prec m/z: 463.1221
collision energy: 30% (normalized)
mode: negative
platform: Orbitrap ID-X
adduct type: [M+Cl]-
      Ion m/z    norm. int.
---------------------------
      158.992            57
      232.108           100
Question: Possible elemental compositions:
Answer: C18H25FN4O5S (-0.6 ppm), C19H18F2N8O2 (+1.4 ppm), C12H26FN8O4PS (+1.8 ppm), C13H29ClN8O2S2 (-3.8 ppm), C20H27Cl2FN4O (-4.4 ppm); 101 CHNOPSFCl formulas within 5 ppm
Question: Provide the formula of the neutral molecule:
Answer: C18H25FN4O5S
Question: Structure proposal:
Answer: NC(=O)N1CCCC(CNC(=O)C2CC(O)CN2S(=O)(=O)c2ccc(F)cc2)C1
